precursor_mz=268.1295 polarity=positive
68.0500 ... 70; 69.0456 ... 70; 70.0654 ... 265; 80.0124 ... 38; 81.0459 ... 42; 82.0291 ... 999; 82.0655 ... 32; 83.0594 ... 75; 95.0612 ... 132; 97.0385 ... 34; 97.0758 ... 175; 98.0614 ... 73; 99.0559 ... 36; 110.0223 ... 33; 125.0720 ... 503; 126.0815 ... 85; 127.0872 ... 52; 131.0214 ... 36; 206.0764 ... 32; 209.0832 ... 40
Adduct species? [M+H]+. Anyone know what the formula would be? C12H17N3O4. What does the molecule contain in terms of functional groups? amide, lactam, methoxy, piperazine. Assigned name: 1-(2-methoxyethyl)-4-(3-methyl-1,2-oxazole-5-carbonyl)piperazin-2-one. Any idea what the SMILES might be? COCCN1CCN(C(=O)c2cc(C)no2)CC1=O. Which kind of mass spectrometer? Bruker timsTOF Pro 2. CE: 60 eV. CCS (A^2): 162.2.
